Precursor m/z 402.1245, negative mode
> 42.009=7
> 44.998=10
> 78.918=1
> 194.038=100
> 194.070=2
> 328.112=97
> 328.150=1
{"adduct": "[M+HCOO]-", "candidate_formulas": "C17H19N5O2S (+1.0 ppm), C8H19F4N5O6 (-2.4 ppm), C12H14F3N9O (-2.9 ppm), C14H18ClF2N7 (-4.8 ppm); 35 CHNOPSFCl formulas within 5 ppm", "formula": "C17H19N5O2S", "smiles": "COc1ccc(CCNC(=O)c2c(-n3cnnn3)sc(C)c2C)cc1", "instrument": "Orbitrap ID-X", "collision_energy": "NCE 20"}
